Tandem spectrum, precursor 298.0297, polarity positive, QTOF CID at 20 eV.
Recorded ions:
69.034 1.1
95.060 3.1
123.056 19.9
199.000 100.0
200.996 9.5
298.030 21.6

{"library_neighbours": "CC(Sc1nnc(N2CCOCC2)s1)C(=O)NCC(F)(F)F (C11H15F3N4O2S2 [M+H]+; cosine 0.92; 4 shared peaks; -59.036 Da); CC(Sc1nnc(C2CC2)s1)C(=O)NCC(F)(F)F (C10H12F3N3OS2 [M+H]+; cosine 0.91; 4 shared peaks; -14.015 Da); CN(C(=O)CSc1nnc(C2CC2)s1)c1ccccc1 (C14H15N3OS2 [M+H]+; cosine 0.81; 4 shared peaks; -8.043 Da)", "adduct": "[M+H]+", "candidate_formulas": "C12H12NO4PS (-0.1 ppm), C9H10F3N3OS2 (+2.3 ppm), C10H7N3O8 (-3.0 ppm), C8H7ClF3N5O2 (-5.4 ppm), C10H11F3NO2PS (+8.1 ppm); 62 CHNOPSFCl formulas within 10 ppm", "formula": "C9H10F3N3OS2", "smiles": "FC(F)(F)CNC(=O)CSc1nnc(C2CC2)s1"}
